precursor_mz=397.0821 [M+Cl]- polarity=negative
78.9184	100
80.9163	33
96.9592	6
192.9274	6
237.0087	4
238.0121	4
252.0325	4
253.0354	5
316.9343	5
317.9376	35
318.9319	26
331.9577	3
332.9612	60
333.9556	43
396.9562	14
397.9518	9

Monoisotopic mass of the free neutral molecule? 362.1125
Provide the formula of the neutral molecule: C16H16F2N6S
Tentative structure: CSc1nc(C(F)F)cc(N2CCN(c3ccc(C#N)nc3)CC2)n1
MS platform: Orbitrap ID-X, MSn scans merged into one pseudo-MS2
Energy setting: stepped or merged NCE 15/20/40/60
